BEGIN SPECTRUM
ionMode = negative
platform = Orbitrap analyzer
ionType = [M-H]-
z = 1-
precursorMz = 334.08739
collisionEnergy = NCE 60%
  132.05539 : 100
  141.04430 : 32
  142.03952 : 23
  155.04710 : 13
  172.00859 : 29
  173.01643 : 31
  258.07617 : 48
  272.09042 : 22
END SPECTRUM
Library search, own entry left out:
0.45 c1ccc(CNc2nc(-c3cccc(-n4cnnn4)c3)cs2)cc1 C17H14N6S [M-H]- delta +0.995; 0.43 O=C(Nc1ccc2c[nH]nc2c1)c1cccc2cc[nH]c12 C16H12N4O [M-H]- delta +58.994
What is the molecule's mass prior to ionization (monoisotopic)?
335.0953
Neutral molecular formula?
C16H13N7S
Key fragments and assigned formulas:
173.01643 C9H5N2S-, 172.00859 C9H4N2S-
Anyone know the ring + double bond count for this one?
14
Putative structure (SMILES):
Cc1cccnc1Nc1nc(-c2cccc(-n3cnnn3)c2)cs1
